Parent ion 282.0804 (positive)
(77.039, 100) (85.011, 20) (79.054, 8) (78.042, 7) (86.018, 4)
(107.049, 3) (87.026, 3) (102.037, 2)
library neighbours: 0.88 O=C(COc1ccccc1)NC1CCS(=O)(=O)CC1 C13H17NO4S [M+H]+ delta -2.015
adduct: [M+H]+
candidate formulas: C14H11N5S (-1.4 ppm), C13H15NO4S (+3.4 ppm), C8H16ClN5O2S (+6.4 ppm); 30 CHNOPSFCl formulas within 10 ppm
formula: C13H15NO4S
diagnostic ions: 77.039 = phenyl
groups: carboxylic acid; amide; thioether; benzene ring
smiles: O=C(COc1ccccc1)NC1(C(=O)O)CCSC1
name: 3-(2-phenoxyacetamido)thiolane-3-carboxylic acid
instrument: Bruker timsTOF Pro 2
collision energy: 60 eV
ccs: 161.1
